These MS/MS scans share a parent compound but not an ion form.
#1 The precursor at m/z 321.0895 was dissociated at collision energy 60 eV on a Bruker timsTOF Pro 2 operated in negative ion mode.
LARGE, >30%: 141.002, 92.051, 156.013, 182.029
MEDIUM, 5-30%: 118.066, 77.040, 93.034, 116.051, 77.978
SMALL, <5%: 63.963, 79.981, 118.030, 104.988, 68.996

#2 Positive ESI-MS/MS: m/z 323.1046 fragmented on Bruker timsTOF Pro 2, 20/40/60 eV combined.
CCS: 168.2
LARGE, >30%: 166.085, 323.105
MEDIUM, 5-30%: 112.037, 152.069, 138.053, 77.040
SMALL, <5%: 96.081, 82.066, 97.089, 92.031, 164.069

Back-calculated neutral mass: 322.0968 from 321.0895 as [M-H]-, 322.0973 from 323.1046 as [M+H]+.
{"formula": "C13H17F3N2O2S", "fragments": "from the [M+H]+ precursor, 166.085 C7H11F3N+; 152.069 C6H9F3N+; 138.053 C5H7F3N+; 112.037 C3H5F3N+; 96.081 C6H10N+", "smiles": "CN1CC(NS(=O)(=O)c2ccccc2)CCC1C(F)(F)F"}
